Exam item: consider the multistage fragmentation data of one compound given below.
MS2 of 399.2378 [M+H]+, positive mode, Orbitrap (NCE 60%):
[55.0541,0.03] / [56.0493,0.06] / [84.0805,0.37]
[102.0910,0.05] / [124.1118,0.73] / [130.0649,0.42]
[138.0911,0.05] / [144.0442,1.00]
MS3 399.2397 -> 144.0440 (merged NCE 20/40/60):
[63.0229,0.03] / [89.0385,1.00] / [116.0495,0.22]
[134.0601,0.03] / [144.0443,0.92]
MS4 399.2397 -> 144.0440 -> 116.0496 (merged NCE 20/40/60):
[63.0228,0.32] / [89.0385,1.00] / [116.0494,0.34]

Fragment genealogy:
C22H31N4O3+ -(C13H25N3O2)-> C9H6NO+ -(CO)-> C8H6N+
Which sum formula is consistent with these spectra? C22H30N4O3
Structure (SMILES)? c1c(C(=O)NCCC(=O)N2CCC(N3CCC(C)(O)C3)CC2)[nH]c2ccccc12
